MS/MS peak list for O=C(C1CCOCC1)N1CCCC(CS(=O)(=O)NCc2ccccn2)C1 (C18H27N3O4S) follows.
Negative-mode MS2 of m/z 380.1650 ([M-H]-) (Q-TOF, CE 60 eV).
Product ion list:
faint [below 5%]: 77.9662 / 107.0598 / 135.0024 / 166.1231 / 174.0930 / 176.1090 / 210.1485 | moderate [5-30%]: 64.9707 / 108.0680 / 126.0020 / 153.0124 / 171.0233 / 180.1415 | intense [above 30% of base peak]: 63.9627
CCS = 189.5
